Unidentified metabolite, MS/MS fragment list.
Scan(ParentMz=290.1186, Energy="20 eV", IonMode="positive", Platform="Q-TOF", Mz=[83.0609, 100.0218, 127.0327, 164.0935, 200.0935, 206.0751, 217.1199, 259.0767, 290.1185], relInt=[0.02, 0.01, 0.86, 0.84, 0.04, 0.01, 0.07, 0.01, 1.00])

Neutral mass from [M+H]+: 290.1186 - 1.0073 = 289.1113 Da.
10 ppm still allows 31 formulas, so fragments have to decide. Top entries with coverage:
C12H15N7S +1.2 ppm, 100%
C9H16FN7OS -2.7 ppm, 100%
C9H13F2N7O2 +5.0 ppm, 100%
C11H19N3O4S +5.9 ppm, 99%
Result: C12H15N7S (+1.2 ppm, RDBE 9). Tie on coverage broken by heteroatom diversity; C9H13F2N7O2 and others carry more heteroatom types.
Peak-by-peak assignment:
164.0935 C7H10N5+, loss of C5H6N2S
127.0327 C5H7N2S+, loss of C7H9N5
Fragment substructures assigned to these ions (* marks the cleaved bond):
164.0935 *Nc1cc(CC)nc2ncnn12
127.0327 *Cc1csc(NC)n1
Formula C12H15N7S - structure CCc1cc(NCc2csc(NC)n2)n2ncnc2n1.
